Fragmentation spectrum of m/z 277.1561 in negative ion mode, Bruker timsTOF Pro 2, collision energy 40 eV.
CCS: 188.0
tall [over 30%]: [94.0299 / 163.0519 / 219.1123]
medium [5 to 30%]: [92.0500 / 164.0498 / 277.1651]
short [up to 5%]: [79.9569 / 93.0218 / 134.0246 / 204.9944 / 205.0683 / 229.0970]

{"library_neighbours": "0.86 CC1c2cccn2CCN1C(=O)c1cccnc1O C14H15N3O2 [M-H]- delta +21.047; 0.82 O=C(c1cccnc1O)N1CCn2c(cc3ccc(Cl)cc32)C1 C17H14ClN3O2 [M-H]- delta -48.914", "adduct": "[M-H]-", "formula": "C15H22N2O3", "smiles": "CCC1(CC)C(NC(=O)c2cncc(O)c2)CC1OC"}
